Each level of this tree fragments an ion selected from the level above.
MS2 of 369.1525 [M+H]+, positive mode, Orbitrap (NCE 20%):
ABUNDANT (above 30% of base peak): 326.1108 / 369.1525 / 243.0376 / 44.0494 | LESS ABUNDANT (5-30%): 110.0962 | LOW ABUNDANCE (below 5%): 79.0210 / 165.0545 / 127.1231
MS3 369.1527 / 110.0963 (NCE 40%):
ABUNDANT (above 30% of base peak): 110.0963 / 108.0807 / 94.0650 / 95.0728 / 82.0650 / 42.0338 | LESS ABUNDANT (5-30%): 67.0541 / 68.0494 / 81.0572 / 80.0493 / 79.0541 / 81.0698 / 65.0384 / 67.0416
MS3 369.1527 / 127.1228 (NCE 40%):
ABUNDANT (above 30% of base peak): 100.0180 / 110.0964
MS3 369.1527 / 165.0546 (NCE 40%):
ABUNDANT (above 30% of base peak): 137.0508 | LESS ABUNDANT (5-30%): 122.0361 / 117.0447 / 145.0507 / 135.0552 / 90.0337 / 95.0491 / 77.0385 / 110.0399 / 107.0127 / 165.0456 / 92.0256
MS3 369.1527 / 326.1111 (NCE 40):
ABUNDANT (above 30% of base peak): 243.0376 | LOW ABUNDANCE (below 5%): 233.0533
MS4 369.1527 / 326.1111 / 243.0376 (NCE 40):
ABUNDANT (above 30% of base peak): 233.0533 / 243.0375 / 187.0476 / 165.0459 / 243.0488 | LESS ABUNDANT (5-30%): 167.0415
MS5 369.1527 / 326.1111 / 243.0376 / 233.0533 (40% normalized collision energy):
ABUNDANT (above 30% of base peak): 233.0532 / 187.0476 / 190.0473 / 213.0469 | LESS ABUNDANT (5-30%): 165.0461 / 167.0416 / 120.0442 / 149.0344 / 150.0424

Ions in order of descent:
C17H20F3N4O2+, minus C10H8F3N3O2 gives C7H12N+
C17H20F3N4O2+, minus C10H5F3N2O2 gives C7H15N2+
C17H20F3N4O2+, minus C2H5N gives C15H15F3N3O2+, minus C5H9N gives C10H6F3N2O2+
So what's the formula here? C17H19F3N4O2. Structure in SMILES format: [nH]1c(=O)n(CC(F)(F)F)c2ccc(C(=O)NCC3=CCN(C)CC3)cc12.
